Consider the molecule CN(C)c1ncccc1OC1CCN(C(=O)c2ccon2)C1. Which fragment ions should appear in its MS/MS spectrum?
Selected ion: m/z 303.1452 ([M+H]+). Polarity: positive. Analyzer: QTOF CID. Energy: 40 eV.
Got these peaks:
[95.0367, 4] [96.0083, 26] [96.0446, 13] [109.0523, 6] [123.0553, 4]
[124.0635, 60] [137.0708, 9] [139.0869, 100] [149.0712, 5] [163.0862, 3]
[165.0663, 8] [219.0996, 3]
Ion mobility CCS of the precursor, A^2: 161.3
